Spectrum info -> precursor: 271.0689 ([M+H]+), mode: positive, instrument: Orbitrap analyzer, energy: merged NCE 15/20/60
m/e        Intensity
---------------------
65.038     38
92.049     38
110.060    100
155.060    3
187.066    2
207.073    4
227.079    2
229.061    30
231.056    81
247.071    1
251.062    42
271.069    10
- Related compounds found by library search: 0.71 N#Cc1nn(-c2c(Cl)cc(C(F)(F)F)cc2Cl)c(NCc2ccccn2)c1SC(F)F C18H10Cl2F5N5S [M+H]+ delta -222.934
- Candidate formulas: C12H9F3N2O2 (0.0 ppm), C8H19N2O2PS2 (-3.5 ppm), C15H11FN2S (-4.0 ppm), C8H16FN2O3PS (+4.8 ppm); 19 CHNOPSFCl formulas within 5 ppm
- Molecular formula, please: C12H9F3N2O2
- SMILES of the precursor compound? O=C(O)c1cn(Cc2ccccn2)cc1C(F)(F)F
